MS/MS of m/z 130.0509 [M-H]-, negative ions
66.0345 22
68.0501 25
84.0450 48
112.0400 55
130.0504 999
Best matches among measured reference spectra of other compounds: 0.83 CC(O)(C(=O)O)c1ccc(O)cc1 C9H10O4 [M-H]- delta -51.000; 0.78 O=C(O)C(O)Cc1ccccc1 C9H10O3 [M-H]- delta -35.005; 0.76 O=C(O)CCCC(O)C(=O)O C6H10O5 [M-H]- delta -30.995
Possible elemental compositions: C5H9NO3 (-0.5 ppm)
What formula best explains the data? C5H9NO3
Annotated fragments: 112.0400 C5H6NO2-, 84.0450 C4H6NO-
What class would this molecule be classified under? Carboxylic acids and derivatives / Amino acids, peptides, and analogues
Structural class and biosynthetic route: Amino acids and Peptides > Small peptides
What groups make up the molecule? carboxylic acid; alcohol; secondary amine; pyrrolidine
Which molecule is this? cis-4-Hydroxy-D-proline
Structure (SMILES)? O=C(O)C1CC(O)CN1
Organisms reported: Vicia faba, Caenorhabditis elegans, Homo sapiens
MS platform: Orbitrap ID-X
Which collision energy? 20% (normalized)
